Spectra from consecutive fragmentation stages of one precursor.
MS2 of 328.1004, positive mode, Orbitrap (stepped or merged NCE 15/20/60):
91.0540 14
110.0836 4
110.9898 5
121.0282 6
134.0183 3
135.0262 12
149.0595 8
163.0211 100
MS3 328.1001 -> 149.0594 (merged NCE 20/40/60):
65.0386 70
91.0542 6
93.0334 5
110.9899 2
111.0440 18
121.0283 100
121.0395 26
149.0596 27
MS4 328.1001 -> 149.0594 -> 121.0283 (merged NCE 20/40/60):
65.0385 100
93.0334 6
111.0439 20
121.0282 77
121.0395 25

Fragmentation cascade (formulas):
C18H18NO3S+ -(C9H9NOS)-> C9H9O2+ -(C2H4)-> C7H5O2+
Adduct	[M+H]+
Formula	C18H17NO3S
Smiles	CCOc1ccc(C(=O)NCc2ccc(-c3ccsc3)o2)cc1
